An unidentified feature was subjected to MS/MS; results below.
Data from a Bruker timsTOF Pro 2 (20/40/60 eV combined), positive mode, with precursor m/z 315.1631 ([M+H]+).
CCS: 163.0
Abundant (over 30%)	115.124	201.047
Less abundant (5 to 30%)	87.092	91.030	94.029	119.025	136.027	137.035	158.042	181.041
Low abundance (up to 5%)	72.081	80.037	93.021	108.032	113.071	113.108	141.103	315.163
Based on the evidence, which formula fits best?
C14H20F2N4O2
Identify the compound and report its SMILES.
CN1CCCN(C(=O)Nc2cccc(OCC(F)F)n2)CC1
